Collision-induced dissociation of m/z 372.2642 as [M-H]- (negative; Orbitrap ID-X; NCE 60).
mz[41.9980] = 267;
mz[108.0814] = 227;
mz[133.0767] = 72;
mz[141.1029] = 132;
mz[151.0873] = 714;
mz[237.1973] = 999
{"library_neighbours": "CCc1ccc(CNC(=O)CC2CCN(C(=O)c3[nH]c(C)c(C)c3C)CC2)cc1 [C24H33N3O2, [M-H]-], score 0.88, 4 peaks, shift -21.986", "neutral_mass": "373.2729", "formula": "C22H35N3O2", "smiles": "Cc1[nH]c(C(=O)N2CCC(CC(=O)NC3CCCCCC3)CC2)c(C)c1C"}
